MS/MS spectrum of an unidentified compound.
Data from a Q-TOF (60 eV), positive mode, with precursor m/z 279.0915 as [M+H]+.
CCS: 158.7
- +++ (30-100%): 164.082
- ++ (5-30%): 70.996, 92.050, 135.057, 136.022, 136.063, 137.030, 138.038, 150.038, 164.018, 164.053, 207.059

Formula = C12H14N4O2S
Groups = amide, thiazole
Smiles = Cc1nc(-c2c(C)c(C)nn(C)c2=O)sc1C(N)=O
